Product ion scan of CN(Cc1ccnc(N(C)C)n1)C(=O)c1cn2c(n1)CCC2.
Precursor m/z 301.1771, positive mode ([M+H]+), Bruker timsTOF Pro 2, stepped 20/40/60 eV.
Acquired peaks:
80.050:0.04
107.025:0.07
107.061:0.06
135.056:1.00
193.109:0.02
283.167:0.03
301.178:0.64
